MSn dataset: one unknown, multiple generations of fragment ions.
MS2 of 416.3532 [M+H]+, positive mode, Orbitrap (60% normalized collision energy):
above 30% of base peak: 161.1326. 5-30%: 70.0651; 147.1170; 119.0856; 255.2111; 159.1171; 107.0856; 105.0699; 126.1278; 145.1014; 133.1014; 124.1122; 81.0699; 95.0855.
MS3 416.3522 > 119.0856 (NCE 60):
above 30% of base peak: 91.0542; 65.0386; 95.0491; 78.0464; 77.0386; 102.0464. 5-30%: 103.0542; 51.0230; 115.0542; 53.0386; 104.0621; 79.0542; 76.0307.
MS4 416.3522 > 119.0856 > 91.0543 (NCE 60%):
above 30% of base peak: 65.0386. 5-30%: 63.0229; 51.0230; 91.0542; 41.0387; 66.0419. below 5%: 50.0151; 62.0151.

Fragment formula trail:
C27H46NO2+ -(C18H35NO2)-> C9H11+ -(C2H4)-> C7H7+
Give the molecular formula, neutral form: C27H45NO2. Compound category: Steroidal alkaloids. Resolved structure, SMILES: CC1CCC2(NC1)OC1CC3C4CCC5CC(O)CCC5(C)C4CCC3(C)C1C2C. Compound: Tomatidine. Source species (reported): Solanum lycopersicum, Solanum pimpinellifolium, Solanum dulcamara, Solanum demissum and 12 more.
